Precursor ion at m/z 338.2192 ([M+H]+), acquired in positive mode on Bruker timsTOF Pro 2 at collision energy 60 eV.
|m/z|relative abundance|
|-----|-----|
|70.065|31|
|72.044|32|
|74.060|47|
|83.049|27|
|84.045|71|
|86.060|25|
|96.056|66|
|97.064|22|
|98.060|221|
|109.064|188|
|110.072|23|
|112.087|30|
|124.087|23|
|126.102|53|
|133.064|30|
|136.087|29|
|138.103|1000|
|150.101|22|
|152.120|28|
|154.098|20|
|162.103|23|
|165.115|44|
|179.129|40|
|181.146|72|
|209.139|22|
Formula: C16H27N5O3
Precursor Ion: C16H28N5O3+
Fragments: 181.146 C9H17N4+, 138.103 C7H12N3+, 126.102 C6H12N3+, 109.064 C7H9O+, 98.060 C5H8NO+, 96.056 C4H6N3+, 84.045 C4H6NO+, 74.060 C3H8NO+
Rdbe: 6
Smiles: CCCc1n[nH]c(C2CN(CC(=O)NCC3CCOC3)CCO2)n1
Name: N-[(oxolan-3-yl)methyl]-2-[2-(3-propyl-1H-1,2,4-triazol-5-yl)morpholin-4-yl]acetamide
